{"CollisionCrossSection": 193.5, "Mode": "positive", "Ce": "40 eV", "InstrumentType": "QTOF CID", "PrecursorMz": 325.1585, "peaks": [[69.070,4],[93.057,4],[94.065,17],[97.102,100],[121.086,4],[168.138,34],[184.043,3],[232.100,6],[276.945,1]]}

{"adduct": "[M+H]+", "precursor_ion": "C16H25N2O3S+", "formula": "C16H24N2O3S", "smiles": "C1CCC(C(=O)NCCS(=O)(=O)Nc2ccccc2)CC1C"}
